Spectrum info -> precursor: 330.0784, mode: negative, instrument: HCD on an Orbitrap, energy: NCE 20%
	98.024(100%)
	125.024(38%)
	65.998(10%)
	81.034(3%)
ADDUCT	[M-H]-
NEUTRAL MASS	331.0856
FORMULA	C17H14FNO5
SMILES	COC(=O)C1=C(N)Oc2cc(C)oc(=O)c2C1c1ccccc1F
